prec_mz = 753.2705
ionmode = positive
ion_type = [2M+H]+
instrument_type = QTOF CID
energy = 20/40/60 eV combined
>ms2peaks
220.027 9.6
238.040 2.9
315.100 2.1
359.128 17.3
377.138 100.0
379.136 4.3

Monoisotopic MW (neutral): 376.1302. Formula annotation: C18H21ClN4O3. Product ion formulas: 377.138 C18H22ClN4O3+, 220.027 C10H7ClN3O+. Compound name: 3-{1-[1-(4-chlorophenyl)-5-methyl-1H-1,2,4-triazole-3-carbonyl]piperidin-3-yl}propanoic acid. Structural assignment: Cc1nc(C(=O)N2CCCC(CCC(=O)O)C2)nn1-c1ccc(Cl)cc1.
